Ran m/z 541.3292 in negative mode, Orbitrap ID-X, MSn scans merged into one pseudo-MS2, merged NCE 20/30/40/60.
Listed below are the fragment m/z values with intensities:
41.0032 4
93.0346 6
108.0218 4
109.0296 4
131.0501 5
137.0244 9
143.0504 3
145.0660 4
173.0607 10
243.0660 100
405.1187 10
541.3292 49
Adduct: [M+Cl]-
Neutral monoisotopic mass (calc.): 506.3607
Report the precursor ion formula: C30H50ClO6-
Peak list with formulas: 173.0607 C11H9O2-, 131.0501 C9H7O-, 109.0296 C6H5O2-, 93.0346 C6H5O-, 41.0032 C2HO-
What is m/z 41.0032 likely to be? C2HO-
Seeing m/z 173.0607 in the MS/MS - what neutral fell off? C19H41ClO4
Formula: C30H50O6
Note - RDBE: 6
Q: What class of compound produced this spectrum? Lipids and lipid-like molecules / Prenol lipids
Natural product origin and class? Terpenoids / Triterpenoids / Oleanane triterpenoids
Groups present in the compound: alcohol
Give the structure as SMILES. CC1(C)CC2C3=CCC4C5(C)CCC(O)C(C)(CO)C5CCC4(C)C3(C)CC(O)C2(CO)C(O)C1O
